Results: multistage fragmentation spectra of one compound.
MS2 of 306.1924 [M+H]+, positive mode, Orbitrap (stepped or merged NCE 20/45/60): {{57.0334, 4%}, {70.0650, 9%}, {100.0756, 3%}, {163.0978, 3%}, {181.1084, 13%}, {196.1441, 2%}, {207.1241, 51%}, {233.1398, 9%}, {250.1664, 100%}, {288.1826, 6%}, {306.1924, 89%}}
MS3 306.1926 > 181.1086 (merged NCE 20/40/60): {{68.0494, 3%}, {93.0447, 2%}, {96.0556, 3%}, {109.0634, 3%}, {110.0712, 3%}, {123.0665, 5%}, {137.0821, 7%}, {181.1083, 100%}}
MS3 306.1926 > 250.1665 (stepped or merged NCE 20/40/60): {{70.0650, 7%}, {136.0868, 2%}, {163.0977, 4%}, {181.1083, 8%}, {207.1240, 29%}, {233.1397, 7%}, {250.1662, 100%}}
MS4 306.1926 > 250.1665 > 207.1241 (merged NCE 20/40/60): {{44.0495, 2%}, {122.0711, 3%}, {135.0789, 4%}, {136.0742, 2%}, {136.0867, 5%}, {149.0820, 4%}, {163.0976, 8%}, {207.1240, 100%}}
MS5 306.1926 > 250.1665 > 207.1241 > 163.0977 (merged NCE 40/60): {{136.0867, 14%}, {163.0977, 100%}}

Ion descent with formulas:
C15H24N5O2+ -(C7H11NO)-> C8H13N4O+
C15H24N5O2+ -(C3H4O)-> C12H20N5O+ -(C2H5N)-> C10H15N4O+ -(C2H4O)-> C8H11N4+
Chemical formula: C15H23N5O2. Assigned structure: CCC(=O)N1CCN(c2cc(N3CCOCC3)cnn2)CC1.
